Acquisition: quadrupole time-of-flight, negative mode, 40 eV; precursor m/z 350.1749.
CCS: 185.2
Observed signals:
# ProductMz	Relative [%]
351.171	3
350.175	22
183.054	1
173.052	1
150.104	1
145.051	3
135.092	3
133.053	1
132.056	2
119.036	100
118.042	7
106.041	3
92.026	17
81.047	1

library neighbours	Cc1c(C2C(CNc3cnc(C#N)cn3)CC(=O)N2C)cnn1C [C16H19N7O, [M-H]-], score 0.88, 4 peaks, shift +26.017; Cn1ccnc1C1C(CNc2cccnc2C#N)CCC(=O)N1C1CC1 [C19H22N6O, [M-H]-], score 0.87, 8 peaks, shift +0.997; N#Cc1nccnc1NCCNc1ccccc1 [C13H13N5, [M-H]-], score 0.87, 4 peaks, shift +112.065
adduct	[M-H]-
candidate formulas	C18H21N7O (+4.0 ppm), C9H24F3N7O4 (-5.7 ppm), C15H27F2N3O2S (+8.5 ppm); 37 CHNOPSFCl formulas within 10 ppm
formula	C18H21N7O
precursor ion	C18H20N7O-
fragments	135.092 C8H11N2-; 119.036 C5H3N4-; 118.042 C6H4N3-; 92.026 C4H2N3-
rdbe	12
groups	lactam; nitrile; imidazole; pyrimidine
smiles	Cn1ccnc1C1C(CNc2nccc(C#N)n2)CCC(=O)N1C1CC1
